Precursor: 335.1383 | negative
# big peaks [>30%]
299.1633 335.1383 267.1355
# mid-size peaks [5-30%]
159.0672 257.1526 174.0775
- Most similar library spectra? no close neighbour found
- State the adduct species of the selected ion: [M+Cl]-
- Which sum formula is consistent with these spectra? C15H20N6O
- Can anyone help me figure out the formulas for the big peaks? 267.1355 C14H15N6-; 257.1526 C13H17N6-; 174.0775 C8H8N5-; 159.0672 C8H7N4-
- Enter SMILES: CC(=O)N1CCC(Nc2ccc3nnc(C4CC4)n3n2)CC1
- Instrument: Orbitrap ID-X
- Energy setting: NCE 15/20/60 merged
